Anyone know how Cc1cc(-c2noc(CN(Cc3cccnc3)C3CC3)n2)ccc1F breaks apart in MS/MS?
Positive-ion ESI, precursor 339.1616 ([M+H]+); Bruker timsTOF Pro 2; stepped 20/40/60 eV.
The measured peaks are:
idx	mz	Int.
1	92.0500	62
2	94.0655	3
3	161.1084	100
4	163.0676	3
5	339.1632	14
